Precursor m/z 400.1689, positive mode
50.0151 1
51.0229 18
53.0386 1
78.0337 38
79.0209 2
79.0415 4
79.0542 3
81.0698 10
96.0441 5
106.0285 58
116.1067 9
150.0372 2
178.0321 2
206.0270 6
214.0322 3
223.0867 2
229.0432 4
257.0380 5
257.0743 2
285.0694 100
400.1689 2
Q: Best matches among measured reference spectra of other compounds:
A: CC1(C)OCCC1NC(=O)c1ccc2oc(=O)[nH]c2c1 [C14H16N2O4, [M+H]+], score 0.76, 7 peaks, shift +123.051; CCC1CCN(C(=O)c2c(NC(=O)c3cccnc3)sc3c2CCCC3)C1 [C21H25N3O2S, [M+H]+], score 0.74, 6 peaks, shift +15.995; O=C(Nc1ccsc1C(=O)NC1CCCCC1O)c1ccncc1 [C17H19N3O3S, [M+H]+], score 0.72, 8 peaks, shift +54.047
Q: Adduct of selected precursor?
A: [M+H]+
Q: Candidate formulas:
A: C21H25N3O3S (-0.1 ppm), C15H24F3N3O6 (-0.2 ppm), C16H32Cl2N3O2P (+1.8 ppm), C22H18FN7 (+2.1 ppm); 56 CHNOPSFCl formulas within 5 ppm
Q: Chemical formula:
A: C21H25N3O3S
Q: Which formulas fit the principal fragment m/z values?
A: 285.0694 C15H13N2O2S+; 206.0270 C10H8NO2S+; 116.1067 C6H14NO+; 106.0285 C6H4NO+; 96.0441 C5H6NO+; 81.0698 C6H9+; 78.0337 C5H4N+; 51.0229 C4H3+
Q: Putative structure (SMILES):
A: O=C(Nc1sc2c(c1C(=O)NC1CCC(O)CC1)CCCC2)c1cccnc1
Q: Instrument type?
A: Orbitrap ID-X, MSn scans merged into one pseudo-MS2
Q: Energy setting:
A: stepped or merged NCE 15/20/40/60
